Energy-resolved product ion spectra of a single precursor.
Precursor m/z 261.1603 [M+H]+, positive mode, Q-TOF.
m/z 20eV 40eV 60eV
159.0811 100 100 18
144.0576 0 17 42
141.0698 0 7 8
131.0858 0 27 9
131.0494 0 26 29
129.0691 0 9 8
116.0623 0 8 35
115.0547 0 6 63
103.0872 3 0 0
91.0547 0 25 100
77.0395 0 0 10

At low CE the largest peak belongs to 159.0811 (C11H11O+); by high CE, 91.0547 (C7H7+) is largest.
FRAGMENTS: 159.0811 C11H11O+, 144.0576 C10H8O+, 131.0858 C10H11+, 131.0494 C9H7O+, 116.0623 C9H8+, 115.0547 C9H7+, 91.0547 C7H7+, 77.0395 C6H5+
FORMULA: C15H20N2O2
SMILES: Cc1c(C(C)NC(=O)CN(C)C)oc2ccccc12
